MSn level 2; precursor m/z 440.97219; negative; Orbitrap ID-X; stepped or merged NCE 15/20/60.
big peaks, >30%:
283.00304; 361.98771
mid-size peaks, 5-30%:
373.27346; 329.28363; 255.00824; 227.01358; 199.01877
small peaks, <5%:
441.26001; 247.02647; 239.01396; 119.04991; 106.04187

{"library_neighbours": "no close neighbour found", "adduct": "[M-H]-", "neutral_mass": "441.9793", "formula": "C17H12Cl2N2O6S", "precursor_ion": "C17H11Cl2N2O6S-", "fragments": "283.00304 C10H7N2O6S-, 255.00824 C9H7N2O5S-", "smiles": "CS(=O)(=O)Oc1ccc2c(NC(N)=O)c(C(=O)c3ccc(Cl)cc3Cl)oc2c1", "name": "Lirimilast"}
